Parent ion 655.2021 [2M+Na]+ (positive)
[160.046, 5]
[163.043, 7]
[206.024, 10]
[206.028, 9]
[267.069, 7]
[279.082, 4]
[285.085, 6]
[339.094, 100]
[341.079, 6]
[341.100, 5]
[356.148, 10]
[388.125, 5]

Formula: C16H16N2O5
Fragments: 285.085 C13H14N2NaO4+
Smiles: COC(=O)c1cccc(C(=O)N(C2CC2)C2CC(=O)NC2=O)c1
Instrument: Bruker timsTOF Pro 2
Collision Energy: stepped 20/40/60 eV
Ccs: 242.6
